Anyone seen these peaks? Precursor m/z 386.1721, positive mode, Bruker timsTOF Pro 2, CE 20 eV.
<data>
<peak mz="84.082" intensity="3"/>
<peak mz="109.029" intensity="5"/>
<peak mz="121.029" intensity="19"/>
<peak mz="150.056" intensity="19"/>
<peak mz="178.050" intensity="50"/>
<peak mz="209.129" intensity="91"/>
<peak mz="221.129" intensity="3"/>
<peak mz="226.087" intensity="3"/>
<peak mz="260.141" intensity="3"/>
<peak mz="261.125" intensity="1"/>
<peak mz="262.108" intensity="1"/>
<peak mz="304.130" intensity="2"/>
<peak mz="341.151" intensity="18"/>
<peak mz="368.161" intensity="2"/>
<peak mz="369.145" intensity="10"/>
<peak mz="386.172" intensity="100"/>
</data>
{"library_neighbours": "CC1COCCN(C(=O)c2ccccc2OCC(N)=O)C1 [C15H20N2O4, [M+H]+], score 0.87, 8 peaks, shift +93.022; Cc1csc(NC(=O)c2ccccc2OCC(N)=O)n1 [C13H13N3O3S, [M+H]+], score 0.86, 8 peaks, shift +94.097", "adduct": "[M+H]+", "formula": "C20H23N3O5", "fragments": "369.145 C20H21N2O5+, 341.151 C19H21N2O4+, 260.141 C14H18N3O2+, 209.129 C11H17N2O2+, 178.050 C9H8NO3+, 150.056 C8H8NO2+, 121.029 C7H5O2+, 109.029 C6H5O2+", "neutral_losses": "H3N (ammonia) to 369.145, CH3NO (formamide (or NH3 + CO)) to 341.151", "groups": "amide; benzene ring; piperidine; furan", "smiles": "O=C(c1ccccc1OCC(N)=O)N1CCC(NC(=O)c2ccoc2C)CC1"}
